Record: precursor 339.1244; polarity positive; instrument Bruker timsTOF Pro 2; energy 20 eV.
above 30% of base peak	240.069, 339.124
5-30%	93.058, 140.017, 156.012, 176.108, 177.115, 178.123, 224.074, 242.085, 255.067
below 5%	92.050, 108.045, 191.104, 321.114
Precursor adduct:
[M+H]+
Which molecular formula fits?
C13H18N6O3S
Compound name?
2-methyl-N-{4-[(2-methyl-2H-1,2,3,4-tetrazol-5-yl)sulfamoyl]phenyl}butanamide
Proposed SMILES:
CCC(C)C(=O)Nc1ccc(S(=O)(=O)Nc2nnn(C)n2)cc1
